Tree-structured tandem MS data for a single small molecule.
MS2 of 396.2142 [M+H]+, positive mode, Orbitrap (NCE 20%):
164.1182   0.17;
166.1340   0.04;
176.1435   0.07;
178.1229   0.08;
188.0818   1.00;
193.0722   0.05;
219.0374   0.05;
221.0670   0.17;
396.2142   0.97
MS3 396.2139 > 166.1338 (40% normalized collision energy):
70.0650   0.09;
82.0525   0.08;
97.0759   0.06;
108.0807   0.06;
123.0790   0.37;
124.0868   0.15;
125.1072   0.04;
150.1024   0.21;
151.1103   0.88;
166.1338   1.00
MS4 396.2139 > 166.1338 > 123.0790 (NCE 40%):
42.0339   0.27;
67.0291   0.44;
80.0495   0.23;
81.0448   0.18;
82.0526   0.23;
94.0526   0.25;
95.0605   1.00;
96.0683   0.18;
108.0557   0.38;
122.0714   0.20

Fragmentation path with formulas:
C20H26N7O2+ -(C11H10N4O2)-> C9H16N3+ -(C3H7)-> C6H9N3+
{"formula": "C20H25N7O2", "smiles": "c1c(C(=O)NC2CCCN(c3cc(C)nn3C)C2=O)cnc2c1cnn2C(C)C"}
